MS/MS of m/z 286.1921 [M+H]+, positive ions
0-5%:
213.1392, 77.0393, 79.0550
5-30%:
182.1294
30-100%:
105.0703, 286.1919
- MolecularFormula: C17H23N3O
- formula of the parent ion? C17H24N3O+
- Give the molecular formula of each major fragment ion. 182.1294 C9H16N3O+; 105.0703 C8H9+
- What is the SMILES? CNC(=O)CCc1c(C)nn(Cc2ccc(C)cc2)c1C
- MS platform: Bruker timsTOF Pro 2
- Which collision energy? 20 eV
- Collision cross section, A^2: 171.0
